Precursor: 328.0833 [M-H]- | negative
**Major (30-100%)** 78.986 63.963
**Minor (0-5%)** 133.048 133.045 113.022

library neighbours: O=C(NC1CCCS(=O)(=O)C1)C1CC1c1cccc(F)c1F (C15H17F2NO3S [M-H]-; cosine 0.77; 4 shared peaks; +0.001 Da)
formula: C15H17F2NO3S
precursor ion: C15H16F2NO3S-
fragments: 133.045 C9H6F-; 113.022 C6H3F2-; 78.986 CH3O2S-; 63.963 O2S-
smiles: CC1(NC(=O)C2CC2c2cccc(F)c2F)CCS(=O)(=O)C1
instrument: Bruker timsTOF Pro 2
collision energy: 60 eV
ccs: 176.6
